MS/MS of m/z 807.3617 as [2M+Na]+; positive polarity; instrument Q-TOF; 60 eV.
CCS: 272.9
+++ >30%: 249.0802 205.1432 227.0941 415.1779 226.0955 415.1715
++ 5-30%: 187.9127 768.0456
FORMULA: C22H24N4O3
SMILES: CC(=O)NC(c1nc(-c2ccc(OCc3cccnc3)cc2)no1)C1CCCC1
